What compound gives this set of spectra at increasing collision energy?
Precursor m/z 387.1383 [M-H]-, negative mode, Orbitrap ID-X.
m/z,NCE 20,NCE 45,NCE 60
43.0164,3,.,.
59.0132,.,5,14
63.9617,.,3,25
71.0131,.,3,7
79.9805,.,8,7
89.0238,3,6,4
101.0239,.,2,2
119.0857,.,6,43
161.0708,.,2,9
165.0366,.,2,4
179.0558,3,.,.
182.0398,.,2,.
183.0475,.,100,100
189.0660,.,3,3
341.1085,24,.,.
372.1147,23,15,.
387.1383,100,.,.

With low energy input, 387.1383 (C20H23N2O4S-) is the prominent product ion; with high energy input, 183.0475 (C9H11O2S-) is.
Composition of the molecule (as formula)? C20H24N2O4S. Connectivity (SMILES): c1(C)cc(C)cc(C)c1S(=O)(=O)Nc1ccc(OC)c(N2CCCC2=O)c1.
